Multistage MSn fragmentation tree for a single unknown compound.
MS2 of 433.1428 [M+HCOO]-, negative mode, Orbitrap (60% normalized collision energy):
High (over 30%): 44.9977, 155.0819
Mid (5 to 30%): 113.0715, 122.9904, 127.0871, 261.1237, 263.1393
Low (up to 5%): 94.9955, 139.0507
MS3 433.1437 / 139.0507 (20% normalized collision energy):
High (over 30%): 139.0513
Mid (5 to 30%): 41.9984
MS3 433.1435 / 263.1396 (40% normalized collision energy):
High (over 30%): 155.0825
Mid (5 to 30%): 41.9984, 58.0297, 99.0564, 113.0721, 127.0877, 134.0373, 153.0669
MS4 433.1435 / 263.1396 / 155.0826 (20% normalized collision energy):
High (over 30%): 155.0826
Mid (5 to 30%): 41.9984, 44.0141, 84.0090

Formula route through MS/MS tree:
C21H25N2O6S-, minus C15H18O4S gives C6H7N2O2-
C21H25N2O6S-, minus C7H6O3S gives C14H19N2O3-, minus C7H8O gives C7H11N2O2-
MolecularFormula:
C20H24N2O4S
Can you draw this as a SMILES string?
COc1ccc(C(O)CNC(=O)C2CCCN2C(=O)Cc2cccs2)cc1
